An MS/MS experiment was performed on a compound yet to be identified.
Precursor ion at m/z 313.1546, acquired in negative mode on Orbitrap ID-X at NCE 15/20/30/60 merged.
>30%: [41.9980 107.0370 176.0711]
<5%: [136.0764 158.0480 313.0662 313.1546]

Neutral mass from [M-H]-: 313.1546 + 1.0073 = 314.1619 Da.
Considering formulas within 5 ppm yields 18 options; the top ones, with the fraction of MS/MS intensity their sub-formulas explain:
C12H23N6O2P -0.4 ppm, 100%
C13H23ClN6O -1.0 ppm, 100%
C11H19FN8O2 +1.2 ppm, 100%
C18H22N2O3 -3.7 ppm, 100%
Parsimony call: C18H22N2O3 (-3.7 ppm, RDBE 9) beats C12H23N6O2P, which covers the fragments equally but needs more heteroatom kinds.
Observed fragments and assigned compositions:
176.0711 C10H10NO2-, loss of C8H11NO
136.0764 C8H10NO-, loss of C10H11NO2
107.0370 C6H5NO-, loss of C12H16NO2
41.9980 CNO-, loss of C17H21NO2; cyanate
The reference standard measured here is 1-(4-ethoxyphenyl)-3-(2-hydroxy-2-phenylpropyl)urea, C18H22N2O3, C(C)Oc1ccc(NC(=O)NCC(C)(O)c2ccccc2)cc1.
